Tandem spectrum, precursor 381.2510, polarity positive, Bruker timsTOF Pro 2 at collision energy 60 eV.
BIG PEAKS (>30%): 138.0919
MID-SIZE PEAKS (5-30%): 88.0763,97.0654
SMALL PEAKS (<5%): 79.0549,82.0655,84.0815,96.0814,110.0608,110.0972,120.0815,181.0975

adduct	[M+H]+
formula	C19H32N4O4
name	1-{[4-(morpholin-4-yl)oxan-4-yl]methyl}-3-(3-oxo-octahydroindolizin-1-yl)urea
smiles	C1CC(CNC(=O)NC2CC(=O)N3CCCCC23)(N2CCOCC2)CCO1
